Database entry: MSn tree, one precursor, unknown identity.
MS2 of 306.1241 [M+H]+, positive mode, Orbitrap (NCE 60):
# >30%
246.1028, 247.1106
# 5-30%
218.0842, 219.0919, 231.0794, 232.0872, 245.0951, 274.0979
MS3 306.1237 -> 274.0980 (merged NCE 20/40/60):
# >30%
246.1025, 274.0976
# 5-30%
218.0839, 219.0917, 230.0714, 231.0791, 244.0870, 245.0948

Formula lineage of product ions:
C18H16N3O2+ -(CH4O)-> C17H12N3O+
FORMULA: C18H15N3O2
SMILES: COC(=O)c1c(-c2ccccc2)nc2n(C)c3ccccc3n12
